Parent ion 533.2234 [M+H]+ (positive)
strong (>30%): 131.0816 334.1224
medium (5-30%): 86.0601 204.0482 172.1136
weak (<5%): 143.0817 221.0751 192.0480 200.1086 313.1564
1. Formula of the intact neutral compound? C26H33FN4O5S
2. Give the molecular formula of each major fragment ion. 204.0482 C11H10NOS+, 172.1136 C9H15FNO+, 143.0817 C6H11N2O2+, 131.0816 C5H11N2O2+, 86.0601 C4H8NO+
3. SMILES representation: C(NC(=O)C1(F)CC1)(C(=O)N1CC(O)CC1C(=O)NCc1ccc(-c2scnc2C)cc1O)C(C)(C)C
4. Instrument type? Orbitrap ID-X
5. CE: 30% (normalized)
